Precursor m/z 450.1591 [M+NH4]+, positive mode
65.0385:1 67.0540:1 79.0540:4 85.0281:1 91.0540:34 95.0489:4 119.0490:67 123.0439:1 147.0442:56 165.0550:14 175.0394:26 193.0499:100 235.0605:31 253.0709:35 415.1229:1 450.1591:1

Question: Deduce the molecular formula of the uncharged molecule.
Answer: C18H24O12
Question: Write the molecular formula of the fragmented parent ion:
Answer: C18H28NO12+
Question: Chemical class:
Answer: Lipids and lipid-like molecules > Prenol lipids > Terpene glycosides
Question: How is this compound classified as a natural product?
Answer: Terpenoids; Monoterpenoids
Question: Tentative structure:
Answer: CC(=O)OCC1=CC(O)C2C(C(=O)O)=COC(OC3OC(CO)C(O)C(O)C3O)C12
Question: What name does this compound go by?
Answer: Asperulosidic acid
Question: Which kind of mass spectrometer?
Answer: Orbitrap ID-X
Question: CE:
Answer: merged NCE 15/20/60
